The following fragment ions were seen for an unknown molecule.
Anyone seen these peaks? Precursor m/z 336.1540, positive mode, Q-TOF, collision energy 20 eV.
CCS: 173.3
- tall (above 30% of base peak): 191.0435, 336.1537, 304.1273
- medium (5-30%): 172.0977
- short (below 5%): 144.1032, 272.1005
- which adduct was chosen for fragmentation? [M+H]+
- Which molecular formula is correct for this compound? C14H20F3N3O3
- Name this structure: 4-[(2S,4S)-4-methoxy-2-(methoxymethyl)pyrrolidine-1-carbonyl]-3-methyl-1-(2,2,2-trifluoroethyl)-1H-pyrazole
- Enter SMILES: COCC1CC(OC)CN1C(=O)c1cn(CC(F)(F)F)nc1C
